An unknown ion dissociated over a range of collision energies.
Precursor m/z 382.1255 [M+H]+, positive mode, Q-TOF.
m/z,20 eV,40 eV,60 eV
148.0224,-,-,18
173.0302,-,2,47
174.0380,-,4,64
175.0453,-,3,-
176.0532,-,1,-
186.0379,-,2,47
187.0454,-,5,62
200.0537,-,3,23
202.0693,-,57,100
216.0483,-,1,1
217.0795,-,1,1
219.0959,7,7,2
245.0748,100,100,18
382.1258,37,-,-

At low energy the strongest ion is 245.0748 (C13H13N2OS+), but at high energy 202.0693 (C12H12NS+) outgrows it.
Formula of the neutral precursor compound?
C17H23N3O3S2
Top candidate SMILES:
CC(CS(C)(=O)=O)NC(=O)N1CCC(c2nc3ccccc3s2)CC1
